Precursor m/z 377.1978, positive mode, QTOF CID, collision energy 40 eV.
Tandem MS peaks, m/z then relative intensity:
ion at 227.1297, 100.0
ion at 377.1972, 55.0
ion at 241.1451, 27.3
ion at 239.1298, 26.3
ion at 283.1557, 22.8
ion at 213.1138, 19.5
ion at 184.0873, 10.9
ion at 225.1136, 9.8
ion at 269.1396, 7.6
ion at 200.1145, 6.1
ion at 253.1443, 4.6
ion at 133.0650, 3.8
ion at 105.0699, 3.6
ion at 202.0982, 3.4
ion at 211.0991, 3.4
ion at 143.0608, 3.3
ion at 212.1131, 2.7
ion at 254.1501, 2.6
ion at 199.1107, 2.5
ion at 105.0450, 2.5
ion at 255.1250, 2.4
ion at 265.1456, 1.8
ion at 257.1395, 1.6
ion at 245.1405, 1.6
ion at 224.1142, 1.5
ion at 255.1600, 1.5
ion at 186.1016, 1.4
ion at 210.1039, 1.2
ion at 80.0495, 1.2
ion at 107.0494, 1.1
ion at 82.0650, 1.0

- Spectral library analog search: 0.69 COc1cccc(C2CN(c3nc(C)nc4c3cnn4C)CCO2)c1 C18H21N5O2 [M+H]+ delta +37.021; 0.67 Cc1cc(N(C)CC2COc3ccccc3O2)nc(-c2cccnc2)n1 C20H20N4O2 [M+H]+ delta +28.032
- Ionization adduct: [M+H]+
- Neutral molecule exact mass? 376.1899
- Elemental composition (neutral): C22H24N4O2
- Structural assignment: Cc1nc(-c2cccnc2)nc(N2CCOC(COc3ccccc3)C2)c1C
